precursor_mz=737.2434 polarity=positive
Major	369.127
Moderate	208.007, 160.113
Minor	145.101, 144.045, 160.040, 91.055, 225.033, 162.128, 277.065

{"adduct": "[2M+H]+", "formula": "C20H20N2O3S", "fragments": "369.127 C20H21N2O3S+; 208.007 C9H6NO3S+; 160.113 C11H14N+; 145.101 C11H13+", "smiles": "O=c1ccc2cc(S(=O)(=O)N3CCCC3Cc3ccccc3)ccc2[nH]1", "name": "6-[(2-benzylpyrrolidin-1-yl)sulfonyl]-1,2-dihydroquinolin-2-one", "instrument": "Bruker timsTOF Pro 2", "collision_energy": "20/40/60 eV combined", "ccs": "275.1"}
